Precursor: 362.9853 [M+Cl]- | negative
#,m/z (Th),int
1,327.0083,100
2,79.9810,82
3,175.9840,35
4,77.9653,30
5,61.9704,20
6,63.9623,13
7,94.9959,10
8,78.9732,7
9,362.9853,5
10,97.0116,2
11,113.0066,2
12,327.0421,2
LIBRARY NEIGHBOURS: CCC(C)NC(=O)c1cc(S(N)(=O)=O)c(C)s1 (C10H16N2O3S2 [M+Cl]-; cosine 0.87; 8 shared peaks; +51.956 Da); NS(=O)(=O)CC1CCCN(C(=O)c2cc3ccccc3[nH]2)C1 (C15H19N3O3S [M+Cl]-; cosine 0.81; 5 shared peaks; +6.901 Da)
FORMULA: C10H11F3N2O3S2
RDBE: 5
SMILES: NS(=O)(=O)c1ccc(CC(=O)NC2(C(F)(F)F)CC2)s1
INSTRUMENT: Orbitrap ID-X, MSn scans merged into one pseudo-MS2
COLLISION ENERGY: NCE 15/20/40/60 merged
